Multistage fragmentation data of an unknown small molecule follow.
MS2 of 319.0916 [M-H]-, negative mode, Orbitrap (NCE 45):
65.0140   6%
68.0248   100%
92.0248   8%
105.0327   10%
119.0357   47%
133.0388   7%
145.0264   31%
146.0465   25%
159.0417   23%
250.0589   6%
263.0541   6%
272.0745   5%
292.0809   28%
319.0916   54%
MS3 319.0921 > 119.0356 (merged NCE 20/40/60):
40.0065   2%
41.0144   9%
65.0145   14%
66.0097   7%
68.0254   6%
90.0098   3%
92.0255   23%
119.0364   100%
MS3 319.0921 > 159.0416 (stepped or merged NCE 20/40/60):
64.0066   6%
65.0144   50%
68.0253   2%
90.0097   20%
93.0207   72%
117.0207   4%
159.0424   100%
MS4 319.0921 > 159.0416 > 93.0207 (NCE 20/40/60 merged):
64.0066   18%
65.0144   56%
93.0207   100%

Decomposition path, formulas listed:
C14H10F3N6- -(C8H7F3)-> C6H3N6-
{"formula": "C14H11F3N6", "smiles": "FC(F)(F)c1cccc(CNc2cc(-n3cncn3)ncn2)c1"}
